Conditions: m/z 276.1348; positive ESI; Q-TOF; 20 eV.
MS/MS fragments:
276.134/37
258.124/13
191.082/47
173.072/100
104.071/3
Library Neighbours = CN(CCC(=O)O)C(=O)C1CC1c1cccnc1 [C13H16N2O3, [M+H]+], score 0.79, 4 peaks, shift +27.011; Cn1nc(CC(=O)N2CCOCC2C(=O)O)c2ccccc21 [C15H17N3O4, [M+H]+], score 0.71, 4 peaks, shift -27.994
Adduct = [M+H]+
Formula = C14H17N3O3
Fragments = 258.124 C14H16N3O2+, 173.072 C10H9N2O+
Smiles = CC(C(=O)O)N(C)C(=O)CCc1nc2ccccc2[nH]1
Name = 2-[3-(1H-1,3-benzodiazol-2-yl)-N-methylpropanamido]propanoic acid
